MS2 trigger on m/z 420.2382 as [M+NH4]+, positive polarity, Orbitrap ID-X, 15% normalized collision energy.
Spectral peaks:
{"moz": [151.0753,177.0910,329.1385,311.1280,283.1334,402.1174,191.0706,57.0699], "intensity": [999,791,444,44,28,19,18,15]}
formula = C23H30O6
smiles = COc1ccc(CCC(O)c2cccc(OCC(=O)OC(C)(C)C)c2)cc1OC
